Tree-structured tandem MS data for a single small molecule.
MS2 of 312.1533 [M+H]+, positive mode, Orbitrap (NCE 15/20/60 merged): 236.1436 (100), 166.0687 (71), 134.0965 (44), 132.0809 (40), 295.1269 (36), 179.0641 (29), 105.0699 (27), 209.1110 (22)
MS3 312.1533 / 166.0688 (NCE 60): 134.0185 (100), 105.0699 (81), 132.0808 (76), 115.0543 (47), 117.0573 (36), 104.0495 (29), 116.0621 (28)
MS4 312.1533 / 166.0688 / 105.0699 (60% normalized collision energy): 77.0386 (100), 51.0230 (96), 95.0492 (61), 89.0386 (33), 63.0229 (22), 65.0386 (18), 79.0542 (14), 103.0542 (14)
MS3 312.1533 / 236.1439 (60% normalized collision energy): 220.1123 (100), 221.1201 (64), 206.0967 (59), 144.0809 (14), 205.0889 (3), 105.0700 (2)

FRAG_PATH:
C18H22N3S+, minus C9H10N2 gives C9H12NS+, minus CH3NS gives C8H9+
C18H22N3S+, minus CH4N2S gives C17H18N+
{"formula": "C18H21N3S", "class": "Benzene and substituted derivatives / Xylenes", "smiles": "CCC1(c2ccccc2)NC(=S)N(c2ccc(C)c(C)c2)N1"}
